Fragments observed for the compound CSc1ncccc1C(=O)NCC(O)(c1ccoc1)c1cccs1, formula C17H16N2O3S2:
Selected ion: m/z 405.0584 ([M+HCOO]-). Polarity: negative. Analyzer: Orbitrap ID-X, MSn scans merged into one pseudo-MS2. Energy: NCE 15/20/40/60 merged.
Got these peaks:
359.0519:405 = C17H15N2O3S2-; 275.0490:547 = C13H11N2O3S-; 227.0460:1000 = C12H7N2O3-; 199.0511:207 = C11H7N2O2-; 183.0562:51 = C11H7N2O-; 171.0563:70; 150.0195:95 = C7H4NO3-; 124.0225:75 = C6H6NS-; 94.0298:96 = C5H4NO-; 82.9960:188 = C4H3S-; 46.9959:180 = CH3S-; 41.9983:68 = CNO-
